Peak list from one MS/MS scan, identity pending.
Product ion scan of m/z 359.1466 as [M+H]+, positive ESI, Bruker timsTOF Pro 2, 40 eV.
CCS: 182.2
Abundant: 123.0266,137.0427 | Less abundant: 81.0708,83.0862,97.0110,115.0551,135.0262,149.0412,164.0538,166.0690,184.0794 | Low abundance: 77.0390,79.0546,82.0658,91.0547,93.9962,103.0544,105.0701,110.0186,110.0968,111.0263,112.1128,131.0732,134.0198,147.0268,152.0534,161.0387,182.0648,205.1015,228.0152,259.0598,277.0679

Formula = C16H26N2O3S2
Smiles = CN(C1CCCCC1)S(=O)(=O)N1CC(CO)C(c2ccsc2)C1
